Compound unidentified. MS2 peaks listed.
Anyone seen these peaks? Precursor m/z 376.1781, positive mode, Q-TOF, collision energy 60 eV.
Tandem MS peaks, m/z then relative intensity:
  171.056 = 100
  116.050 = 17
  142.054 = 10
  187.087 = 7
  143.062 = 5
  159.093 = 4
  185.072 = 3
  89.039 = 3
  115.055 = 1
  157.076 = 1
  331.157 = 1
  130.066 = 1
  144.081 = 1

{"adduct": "[M+H]+", "precursor_ion": "C21H22N5O2+", "fragments": "171.056 C10H7N2O+, 142.054 C9H6N2+, 116.050 C8H6N+", "formula": "C21H21N5O2", "smiles": "NC(=O)CN1CCc2ccc(NC(=O)c3ccn(-c4ccccc4)n3)cc2C1", "name": "N-[2-(carbamoylmethyl)-1,2,3,4-tetrahydroisoquinolin-7-yl]-1-phenyl-1H-pyrazole-3-carboxamide"}
